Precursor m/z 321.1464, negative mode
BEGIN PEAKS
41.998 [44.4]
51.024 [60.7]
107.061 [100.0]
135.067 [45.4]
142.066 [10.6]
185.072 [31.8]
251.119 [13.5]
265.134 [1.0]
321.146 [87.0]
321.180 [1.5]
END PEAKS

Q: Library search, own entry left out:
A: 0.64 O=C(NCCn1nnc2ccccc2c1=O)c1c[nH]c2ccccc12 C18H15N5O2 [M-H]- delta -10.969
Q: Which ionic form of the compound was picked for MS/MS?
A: [M-H]-
Q: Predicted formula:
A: C17H18N6O
Q: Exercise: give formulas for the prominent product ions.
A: 251.119 C16H15N2O-; 185.072 C11H9N2O-; 142.066 C10H8N-; 135.067 C6H7N4-; 41.998 CNO-
Q: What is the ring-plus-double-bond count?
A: 12
Q: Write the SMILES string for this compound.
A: C(=O)(NC1(c2nn[nH]n2)CCCC1)c1ccc2nccc(C)c2c1
Q: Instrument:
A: Orbitrap ID-X, MSn scans merged into one pseudo-MS2
Q: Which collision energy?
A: stepped or merged NCE 20/30/40/60
